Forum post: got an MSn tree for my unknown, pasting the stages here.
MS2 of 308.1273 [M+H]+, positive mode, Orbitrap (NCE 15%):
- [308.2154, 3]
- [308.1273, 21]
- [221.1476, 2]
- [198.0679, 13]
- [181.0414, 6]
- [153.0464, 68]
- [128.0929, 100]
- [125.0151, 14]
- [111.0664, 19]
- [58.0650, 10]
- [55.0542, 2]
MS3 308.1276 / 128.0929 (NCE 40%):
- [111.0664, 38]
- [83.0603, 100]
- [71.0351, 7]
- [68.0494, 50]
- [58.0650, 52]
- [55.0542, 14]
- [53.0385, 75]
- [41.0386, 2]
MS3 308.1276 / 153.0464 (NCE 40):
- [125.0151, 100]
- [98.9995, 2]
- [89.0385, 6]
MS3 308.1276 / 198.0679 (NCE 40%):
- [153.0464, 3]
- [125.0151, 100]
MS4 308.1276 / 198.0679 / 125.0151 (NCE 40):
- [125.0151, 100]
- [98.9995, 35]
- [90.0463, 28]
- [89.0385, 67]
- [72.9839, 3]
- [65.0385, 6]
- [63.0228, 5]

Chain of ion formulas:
C14H19ClN5O+, minus C10H9ClO gives C4H10N5+
C14H19ClN5O+, minus C5H9N5O gives C9H10Cl+
C14H19ClN5O+, minus C4H6N4 gives C10H13ClNO+, minus C3H7NO gives C7H6Cl+
Molecular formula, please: C14H18ClN5O
Please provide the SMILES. CC(Cc1ccccc1Cl)C(=O)NC(C)(C)c1nn[nH]n1
